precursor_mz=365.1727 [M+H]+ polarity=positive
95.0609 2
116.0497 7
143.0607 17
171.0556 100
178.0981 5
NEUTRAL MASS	364.1648
FORMULA	C19H20N6O2
SMILES	Cn1nccc1C1NC(=O)CCC1NC(=O)c1ccc(-n2cccn2)cc1
INSTRUMENT	Bruker timsTOF Pro 2
COLLISION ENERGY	40 eV
CCS	195.9
